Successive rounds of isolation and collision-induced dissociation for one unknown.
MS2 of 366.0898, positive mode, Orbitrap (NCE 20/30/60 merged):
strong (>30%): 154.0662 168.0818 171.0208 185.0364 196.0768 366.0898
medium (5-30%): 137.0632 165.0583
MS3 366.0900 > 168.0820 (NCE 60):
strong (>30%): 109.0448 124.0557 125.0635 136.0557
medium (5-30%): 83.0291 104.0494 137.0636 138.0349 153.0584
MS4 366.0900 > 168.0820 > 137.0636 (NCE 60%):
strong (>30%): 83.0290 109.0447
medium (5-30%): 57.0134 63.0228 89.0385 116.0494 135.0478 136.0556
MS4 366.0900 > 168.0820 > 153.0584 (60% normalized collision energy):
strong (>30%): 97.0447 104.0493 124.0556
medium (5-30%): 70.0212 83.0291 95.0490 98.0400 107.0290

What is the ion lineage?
C18H18ClFNO4+ -(C9H7ClO3)-> C9H11FNO+ -(CH3O)-> C8H8FN+
C18H18ClFNO4+ -(C9H7ClO3)-> C9H11FNO+ -(CH3)-> C8H8FNO+
{"adduct": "[M+H]+", "formula": "C18H17ClFNO4", "smiles": "COc1ccc(N2Cc3cc(Cl)cc(OC)c3OC(C)C2=O)cc1F"}
